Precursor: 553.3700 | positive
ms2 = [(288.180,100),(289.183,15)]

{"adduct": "[2M+Na]+", "formula": "C13H23N5O", "instrument": "Bruker timsTOF Pro 2", "collision_energy": "20 eV", "ccs": "235.1"}
